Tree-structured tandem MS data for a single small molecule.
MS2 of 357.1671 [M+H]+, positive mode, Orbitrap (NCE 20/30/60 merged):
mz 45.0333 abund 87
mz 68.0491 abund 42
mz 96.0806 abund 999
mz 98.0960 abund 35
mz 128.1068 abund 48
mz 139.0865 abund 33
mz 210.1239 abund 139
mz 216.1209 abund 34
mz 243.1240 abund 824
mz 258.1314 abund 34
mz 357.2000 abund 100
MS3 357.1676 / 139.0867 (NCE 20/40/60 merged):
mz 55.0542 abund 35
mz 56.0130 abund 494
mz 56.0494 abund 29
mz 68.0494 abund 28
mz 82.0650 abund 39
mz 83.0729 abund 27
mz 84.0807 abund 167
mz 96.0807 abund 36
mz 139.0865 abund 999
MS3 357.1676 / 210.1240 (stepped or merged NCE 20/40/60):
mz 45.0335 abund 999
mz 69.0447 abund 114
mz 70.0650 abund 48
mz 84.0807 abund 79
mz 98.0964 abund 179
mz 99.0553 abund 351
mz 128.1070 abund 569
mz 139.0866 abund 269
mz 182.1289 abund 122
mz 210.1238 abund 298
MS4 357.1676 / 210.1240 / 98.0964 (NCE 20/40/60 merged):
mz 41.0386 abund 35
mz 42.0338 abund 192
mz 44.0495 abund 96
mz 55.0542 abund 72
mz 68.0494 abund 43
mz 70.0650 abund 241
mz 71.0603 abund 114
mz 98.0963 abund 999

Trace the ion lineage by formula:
C17H21N6O3+, minus C10H10N4O2 gives C7H11N2O+
C17H21N6O3+, minus C7H5N3O gives C10H16N3O2+, minus C4H4N2O2 gives C6H12N+
Identify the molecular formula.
C17H20N6O3
Molecular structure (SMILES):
COCc1noc(C2CCCCN2Cc2nc(-c3ccccn3)no2)n1
Compound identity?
2-[5-({2-[3-(METHOXYMETHYL)-1,2,4-OXADIAZOL-5-YL]PIPERIDIN-1-YL}METHYL)-1,2,4-OXADIAZOL-3-YL]PYRIDINE
